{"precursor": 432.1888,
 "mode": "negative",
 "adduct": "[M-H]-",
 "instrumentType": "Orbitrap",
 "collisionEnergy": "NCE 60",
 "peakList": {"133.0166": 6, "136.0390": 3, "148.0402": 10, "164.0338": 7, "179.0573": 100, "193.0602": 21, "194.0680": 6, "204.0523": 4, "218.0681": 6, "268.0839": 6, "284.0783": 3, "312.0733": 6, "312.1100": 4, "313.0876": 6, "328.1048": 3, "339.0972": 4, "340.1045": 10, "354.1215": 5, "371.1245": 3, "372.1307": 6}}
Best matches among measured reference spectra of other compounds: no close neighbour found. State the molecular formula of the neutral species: C20H27N5O6. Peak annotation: 340.1045 C16H14N5O4-, 193.0602 C7H7N5O2-, 179.0573 C7H7N4O2-. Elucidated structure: COCCn1c(NC(CO)c2ccc(OC)c(OC)c2)nc2c1c(=O)n(C)c(=O)n2C. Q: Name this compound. Sdz mks 492.
